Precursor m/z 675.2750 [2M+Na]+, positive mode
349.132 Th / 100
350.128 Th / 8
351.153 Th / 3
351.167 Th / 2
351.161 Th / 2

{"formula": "C19H19FN2O2", "precursor_ion": "C38H38F2N4NaO4+", "fragments": "349.132 C19H19FN2NaO2+", "instrument": "Bruker timsTOF Pro 2", "collision_energy": "stepped 20/40/60 eV", "ccs": "266.9"}
